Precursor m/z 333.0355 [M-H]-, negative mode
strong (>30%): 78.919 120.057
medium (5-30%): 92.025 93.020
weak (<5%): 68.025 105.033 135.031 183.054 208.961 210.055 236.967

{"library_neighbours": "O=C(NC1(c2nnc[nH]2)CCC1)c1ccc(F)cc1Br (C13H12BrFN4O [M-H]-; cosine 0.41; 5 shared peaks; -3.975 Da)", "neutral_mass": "334.0429", "formula": "C14H15BrN4O", "diagnostic_ions": "78.919 = bromide", "smiles": "Cc1ccc(C(=O)NC2(c3nnc[nH]3)CCC2)cc1Br", "instrument": "Bruker timsTOF Pro 2", "collision_energy": "60 eV", "ccs": "174.0"}
